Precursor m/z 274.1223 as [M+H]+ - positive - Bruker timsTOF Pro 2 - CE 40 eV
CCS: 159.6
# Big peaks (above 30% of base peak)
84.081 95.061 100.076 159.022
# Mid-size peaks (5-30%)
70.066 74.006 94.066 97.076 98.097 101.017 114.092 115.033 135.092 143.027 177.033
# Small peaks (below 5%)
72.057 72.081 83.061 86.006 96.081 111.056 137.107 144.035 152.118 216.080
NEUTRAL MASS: 273.1147
PRECURSOR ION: C11H20N3O3S+
FORMULA: C11H19N3O3S
RDBE: 4
GROUPS: sulfonamide; morpholine; imidazole
SMILES: Cc1nc(S(=O)(=O)N2CC(C)OCC2C)cn1C
